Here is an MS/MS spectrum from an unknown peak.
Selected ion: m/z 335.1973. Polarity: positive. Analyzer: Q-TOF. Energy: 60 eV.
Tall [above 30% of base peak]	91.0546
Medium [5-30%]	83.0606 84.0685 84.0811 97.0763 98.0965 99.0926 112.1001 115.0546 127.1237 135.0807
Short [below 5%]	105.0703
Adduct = [M+H]+
Formula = C18H26N2O4
Name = 2-{4-[2-(2-methylphenoxy)propanoyl]piperazin-1-yl}butanoic acid
Smiles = CCC(C(=O)O)N1CCN(C(=O)C(C)Oc2ccccc2C)CC1
